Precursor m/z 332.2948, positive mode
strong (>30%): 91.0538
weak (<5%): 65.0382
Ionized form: [M+H]+. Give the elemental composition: C22H37NO. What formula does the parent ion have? C22H38NO+. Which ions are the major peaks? 91.0538 C7H7+, 65.0382 C5H5+. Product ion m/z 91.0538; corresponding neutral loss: C15H31NO. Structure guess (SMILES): CCCCCCCCCCCCCCC(=O)NCc1ccccc1. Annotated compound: N-Benzylpentadecanamide. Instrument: Orbitrap ID-X. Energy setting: 60% (normalized).
